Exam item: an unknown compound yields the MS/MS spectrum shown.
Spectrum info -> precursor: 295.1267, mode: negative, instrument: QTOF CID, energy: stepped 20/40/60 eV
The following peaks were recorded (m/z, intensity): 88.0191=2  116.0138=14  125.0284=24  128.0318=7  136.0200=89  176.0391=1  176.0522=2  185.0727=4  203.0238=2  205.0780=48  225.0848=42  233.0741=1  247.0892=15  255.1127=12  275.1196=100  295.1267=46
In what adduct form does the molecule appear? [M-H]-. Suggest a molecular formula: C15H18F2N2O2. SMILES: CC(C)C(=O)N1CCCC1C(=O)Nc1ccc(F)cc1F.
